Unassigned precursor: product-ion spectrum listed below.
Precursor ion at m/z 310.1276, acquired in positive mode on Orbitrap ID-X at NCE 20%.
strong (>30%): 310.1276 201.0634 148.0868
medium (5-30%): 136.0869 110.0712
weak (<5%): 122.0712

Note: [M+H]+ assumed; M = 310.1276 - 1.0073 = 309.1203 Da.
Exam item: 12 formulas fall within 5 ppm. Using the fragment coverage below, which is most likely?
C10H20ClN5O4 -0.2 ppm, 66%
C9H20N5O5P +0.4 ppm, 72%
C14H14F3N5 +0.6 ppm, 100%
C9H20FN7S2 -0.8 ppm, 72%
C11H15F4N5O -3.1 ppm, 100%
Equal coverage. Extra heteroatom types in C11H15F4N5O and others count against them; C14H14F3N5 stands (+0.6 ppm, RDBE 9).
Reading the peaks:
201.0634 C9H8F3N2+, loss of C5H7N3
148.0868 C8H10N3+, loss of C6H5F3N2
136.0869 C7H10N3+, loss of C7H5F3N2
110.0712 C5H8N3+, loss of C9H7F3N2
Substructures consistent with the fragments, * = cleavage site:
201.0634 *C1CN(c2cc(C(F)(F)F)ccn2)C1
110.0712 *Nc1cc(C)ncn1
Spectrum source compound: Cc1cc(NC2CN(c3cc(C(F)(F)F)ccn3)C2)ncn1, C14H14F3N5.
